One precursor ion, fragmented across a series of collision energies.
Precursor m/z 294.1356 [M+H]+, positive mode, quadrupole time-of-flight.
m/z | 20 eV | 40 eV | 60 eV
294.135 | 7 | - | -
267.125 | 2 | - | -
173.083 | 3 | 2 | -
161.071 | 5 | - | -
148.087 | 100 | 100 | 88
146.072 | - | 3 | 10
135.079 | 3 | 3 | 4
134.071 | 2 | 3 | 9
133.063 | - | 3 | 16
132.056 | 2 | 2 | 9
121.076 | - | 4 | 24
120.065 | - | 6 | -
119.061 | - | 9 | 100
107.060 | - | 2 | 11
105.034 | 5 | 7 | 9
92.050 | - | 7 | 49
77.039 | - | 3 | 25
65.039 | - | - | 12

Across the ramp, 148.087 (C8H10N3+) is the base peak at the low end and 119.061 (C7H7N2+) at the high end.
Q: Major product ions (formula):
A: 148.087 C8H10N3+, 146.072 C8H8N3+, 121.076 C7H9N2+, 119.061 C7H7N2+, 107.060 C6H7N2+, 92.050 C6H6N+, 77.039 C6H5+
Q: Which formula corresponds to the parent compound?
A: C16H15N5O
Q: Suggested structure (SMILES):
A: c1ccc(-c2nc(CN3CCc4cncnc4C3)no2)cc1
